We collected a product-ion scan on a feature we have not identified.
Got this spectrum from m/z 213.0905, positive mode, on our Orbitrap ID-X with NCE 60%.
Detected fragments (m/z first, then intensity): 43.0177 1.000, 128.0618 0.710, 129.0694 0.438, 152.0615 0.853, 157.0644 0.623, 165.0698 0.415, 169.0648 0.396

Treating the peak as [M+H-2H2O]+ leaves a neutral of 213.0905 + 35.0139 = 248.1044 Da.
8 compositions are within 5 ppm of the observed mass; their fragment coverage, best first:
C14H16O4 -2.0 ppm, 100%
C8H17N4O3P +2.1 ppm, 91%
C7H13FN6O3 +4.2 ppm, 91%
C9H17ClN4O2 +1.4 ppm, 23%
C9H16F4O3 +3.2 ppm, 23%
best_formula=C14H16O4 ppm_error=-2.0 rdbe=7
Going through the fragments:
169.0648 C12H9O+, loss of C2H4O
157.0644 C11H9O+, loss of C3H4O
129.0694 C10H9+, loss of C4H4O2
128.0618 C10H8+, loss of C4H5O2
43.0177 C2H3O+, loss of C12H10O
Answer: 3-(4-Oxopentyl)-8-hydroxy-3,4-dihydro-1H-2-benzopyran-1-one; C14H16O4; CC(=O)CCCC1Cc2cccc(O)c2C(=O)O1
